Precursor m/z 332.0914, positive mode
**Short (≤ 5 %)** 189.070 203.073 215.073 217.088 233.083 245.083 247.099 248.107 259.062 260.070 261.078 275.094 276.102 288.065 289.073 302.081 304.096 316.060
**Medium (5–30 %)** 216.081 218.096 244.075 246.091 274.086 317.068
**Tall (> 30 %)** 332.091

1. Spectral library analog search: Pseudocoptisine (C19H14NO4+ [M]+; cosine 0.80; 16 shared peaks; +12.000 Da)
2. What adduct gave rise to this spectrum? [M]+
3. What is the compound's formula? C20H14NO4+
4. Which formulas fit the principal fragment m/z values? 317.068 C19H11NO4+, 304.096 C19H14NO3+, 275.094 C18H13NO2+, 274.086 C18H12NO2+, 261.078 C17H11NO2+, 247.099 C17H13NO+, 246.091 C17H12NO+, 244.075 C17H10NO+
5. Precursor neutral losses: CH3 (a methyl radical) to 317.068, CO (carbon monoxide) to 304.096
6. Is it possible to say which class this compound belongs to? Alkaloids and derivatives > Benzophenanthridine alkaloids > Quaternary benzophenanthridine alkaloids
7. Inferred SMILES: C[n+]1cc2c3c(ccc2c2ccc4cc5c(cc4c21)OCO5)OCO3
8. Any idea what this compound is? Sanguinarine
9. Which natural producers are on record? Chelidonium majus, Sanguinaria canadensis, Papaver somniferum, Eschscholzia californica, among others
10. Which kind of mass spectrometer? Orbitrap ID-X
11. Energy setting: NCE 20/60 merged
